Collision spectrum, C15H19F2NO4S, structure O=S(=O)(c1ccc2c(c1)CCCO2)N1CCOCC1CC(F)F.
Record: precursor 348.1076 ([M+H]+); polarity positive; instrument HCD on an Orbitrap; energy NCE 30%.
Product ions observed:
peak 105.070 0.03
peak 139.060 0.03
peak 149.060 0.24
peak 150.073 0.05
peak 151.075 0.11
peak 197.027 1.00
